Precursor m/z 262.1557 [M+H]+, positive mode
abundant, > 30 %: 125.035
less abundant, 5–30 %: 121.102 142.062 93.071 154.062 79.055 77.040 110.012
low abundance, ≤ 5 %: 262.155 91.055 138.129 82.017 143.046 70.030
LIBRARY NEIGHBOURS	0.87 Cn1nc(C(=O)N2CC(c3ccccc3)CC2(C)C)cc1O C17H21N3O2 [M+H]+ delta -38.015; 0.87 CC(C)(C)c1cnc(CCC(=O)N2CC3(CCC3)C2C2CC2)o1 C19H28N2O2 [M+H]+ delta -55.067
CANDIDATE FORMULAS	C11H20FN3O3 (-1.7 ppm), C14H19N3O2 (+2.7 ppm), C9H20ClN7 (+5.9 ppm), C7H16FN9O (+8.6 ppm); 8 CHNOPSFCl formulas within 10 ppm
FORMULA	C14H19N3O2
PRECURSOR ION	C14H20N3O2+
FRAGMENTS	154.062 C6H8N3O2+; 142.062 C5H8N3O2+; 125.035 C5H5N2O2+; 121.102 C9H13+; 110.012 C4H2N2O2+; 93.071 C7H9+; 79.055 C6H7+; 77.040 C6H5+
NAME	1-cyclopropyl-2-(5-methoxy-1H-pyrazole-3-carbonyl)-2-azaspiro[3.3]heptane
SMILES	COc1cc(C(=O)N2CC3(CCC3)C2C2CC2)n[nH]1
INSTRUMENT	Bruker timsTOF Pro 2
COLLISION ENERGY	stepped 20/40/60 eV
CCS	160.2
